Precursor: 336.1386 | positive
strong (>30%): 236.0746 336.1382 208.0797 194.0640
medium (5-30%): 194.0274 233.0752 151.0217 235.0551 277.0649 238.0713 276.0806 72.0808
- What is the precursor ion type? [M+H]+
- Formulas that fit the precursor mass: C10H20F3N3O6 (+2.7 ppm), C12H20F2N5O2P (-2.8 ppm), C16H21N3O3S (+2.9 ppm), C16H21F4NS (-5.3 ppm), C13H19F2N3O5 (+6.1 ppm); 58 CHNOPSFCl formulas within 10 ppm
- What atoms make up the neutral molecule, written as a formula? C16H21N3O3S
- Precursor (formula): C16H22N3O3S+
- Major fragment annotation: 236.0746 C12H14NO2S+; 233.0752 C12H13N2OS+; 208.0797 C11H14NOS+; 194.0640 C10H12NOS+; 194.0274 C9H8NO2S+
- List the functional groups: amide, lactam, thioether, benzene ring, piperazine
- Predicted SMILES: CC(C)NC(=O)CSc1ccccc1C(=O)N1CCNC(=O)C1
- MS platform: Bruker timsTOF Pro 2
- Energy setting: 20 eV
- CCS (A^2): 178.7
